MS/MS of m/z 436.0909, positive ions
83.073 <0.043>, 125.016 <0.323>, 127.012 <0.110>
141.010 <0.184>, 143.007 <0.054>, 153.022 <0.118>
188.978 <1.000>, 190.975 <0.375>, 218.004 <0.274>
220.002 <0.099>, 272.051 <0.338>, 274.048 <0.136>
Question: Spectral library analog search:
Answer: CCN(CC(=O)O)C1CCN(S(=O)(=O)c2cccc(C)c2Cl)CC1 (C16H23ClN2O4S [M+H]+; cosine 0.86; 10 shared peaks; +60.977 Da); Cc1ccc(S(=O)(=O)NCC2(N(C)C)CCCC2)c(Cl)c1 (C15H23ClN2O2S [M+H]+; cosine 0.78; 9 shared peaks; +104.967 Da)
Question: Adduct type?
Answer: [M+H]+
Question: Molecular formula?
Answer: C20H19ClFN3O3S
Question: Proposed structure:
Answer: Cc1ccc(S(=O)(=O)N2CCCC(c3nc(-c4ccc(F)cc4)no3)C2)c(Cl)c1
Question: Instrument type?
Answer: Bruker timsTOF Pro 2
Question: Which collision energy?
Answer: 40 eV
Question: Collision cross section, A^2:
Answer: 194.8
